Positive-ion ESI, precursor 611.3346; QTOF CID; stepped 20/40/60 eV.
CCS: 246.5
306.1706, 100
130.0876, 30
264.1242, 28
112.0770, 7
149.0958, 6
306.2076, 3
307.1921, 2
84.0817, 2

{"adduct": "[2M+H]+", "formula": "C17H23NO4", "fragments": "306.1706 C17H24NO4+; 264.1242 C14H18NO4+; 149.0958 C10H13O+; 130.0876 C6H12NO2+; 112.0770 C6H10NO+", "rdbe": "7", "smiles": "CC(C)Oc1cccc(CC(=O)N2CCC(C(=O)O)CC2)c1"}
